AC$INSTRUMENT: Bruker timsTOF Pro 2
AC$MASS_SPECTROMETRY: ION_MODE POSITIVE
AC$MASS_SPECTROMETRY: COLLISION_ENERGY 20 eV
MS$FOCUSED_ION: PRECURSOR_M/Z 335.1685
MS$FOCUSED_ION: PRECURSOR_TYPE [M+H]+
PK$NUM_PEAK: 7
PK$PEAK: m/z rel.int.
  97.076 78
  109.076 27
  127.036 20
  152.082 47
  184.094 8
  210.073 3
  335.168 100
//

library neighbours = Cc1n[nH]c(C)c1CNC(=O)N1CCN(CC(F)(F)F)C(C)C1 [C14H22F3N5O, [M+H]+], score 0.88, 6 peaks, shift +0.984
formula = C17H20F2N4O
rdbe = 9
smiles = c1(CNC(=O)N(Cc2ccc(F)cc2F)C2CC2)cnn(C)c1C
name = 1-cyclopropyl-1-[(2,4-difluorophenyl)methyl]-3-[(1,5-dimethyl-1H-pyrazol-4-yl)methyl]urea
